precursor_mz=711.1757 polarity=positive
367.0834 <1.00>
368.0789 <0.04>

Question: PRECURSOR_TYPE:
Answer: [2M+Na]+
Question: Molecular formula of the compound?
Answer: C18H17ClN2O3
Question: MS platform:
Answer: Bruker timsTOF Pro 2
Question: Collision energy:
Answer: 40 eV
Question: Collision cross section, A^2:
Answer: 249.2
